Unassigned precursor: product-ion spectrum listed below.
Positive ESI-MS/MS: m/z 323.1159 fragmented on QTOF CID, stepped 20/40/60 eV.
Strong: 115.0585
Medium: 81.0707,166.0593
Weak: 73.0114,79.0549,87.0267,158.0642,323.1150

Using [M+H]+, the arithmetic 323.1159 - 1.0073 gives 322.1086 Da for M.
60 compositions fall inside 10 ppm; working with C12H17F3N4OS (+3.4 ppm; RDBE 5).
Formulas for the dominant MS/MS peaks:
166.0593 C5H7F3N3+, loss of C7H11NOS
115.0585 C6H11S+, loss of C6H7F3N4O
81.0707 C6H9+, loss of C6H9F3N4OS
Hit: 3-[(2-methylthiolan-2-yl)methyl]-1-[1-(2,2,2-trifluoroethyl)-1H-pyrazol-4-yl]urea, C12H17F3N4OS, CC1(CNC(=O)Nc2cnn(CC(F)(F)F)c2)CCCS1
A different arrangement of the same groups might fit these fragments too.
